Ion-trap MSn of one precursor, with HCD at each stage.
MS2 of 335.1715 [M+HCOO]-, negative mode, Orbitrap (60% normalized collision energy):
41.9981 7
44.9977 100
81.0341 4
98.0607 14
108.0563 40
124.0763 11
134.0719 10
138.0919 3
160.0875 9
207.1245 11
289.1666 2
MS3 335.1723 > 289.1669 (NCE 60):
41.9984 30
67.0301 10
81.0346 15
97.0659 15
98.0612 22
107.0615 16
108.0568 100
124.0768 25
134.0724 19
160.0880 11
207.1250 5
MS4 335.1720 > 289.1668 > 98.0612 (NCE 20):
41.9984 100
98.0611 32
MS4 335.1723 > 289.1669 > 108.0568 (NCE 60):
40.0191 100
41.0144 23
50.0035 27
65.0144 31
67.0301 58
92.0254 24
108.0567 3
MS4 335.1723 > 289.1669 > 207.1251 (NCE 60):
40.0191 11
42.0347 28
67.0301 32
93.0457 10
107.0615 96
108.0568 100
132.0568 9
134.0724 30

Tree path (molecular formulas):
C16H23N4O4- -(CH2O2)-> C15H21N4O2- -(C10H13N3O)-> C5H8NO-
C16H23N4O4- -(CH2O2)-> C15H21N4O2- -(C10H15NO2)-> C5H6N3-
C16H23N4O4- -(CH2O2)-> C15H21N4O2- -(C5H6O)-> C10H15N4O-
FORMULA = C15H22N4O2
SMILES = n1ccc(NC2COCCC2NC(=O)C2CC2C)nc1C
NAME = 2-methyl-N-[(3S,4S)-3-[(2-methylpyrimidin-4-yl)amino]oxan-4-yl]cyclopropane-1-carboxamide
